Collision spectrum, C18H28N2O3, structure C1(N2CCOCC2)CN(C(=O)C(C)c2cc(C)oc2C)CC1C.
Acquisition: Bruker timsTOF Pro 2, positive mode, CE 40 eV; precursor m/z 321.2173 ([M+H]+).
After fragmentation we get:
279.170:2.0
171.150:5.2
155.082:7.8
154.123:5.4
151.076:2.1
142.123:2.8
129.102:8.3
123.081:100.0
112.076:3.1
100.076:4.9
95.086:3.8
95.050:3.4
84.081:10.1
Ion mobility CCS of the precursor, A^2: 172.5
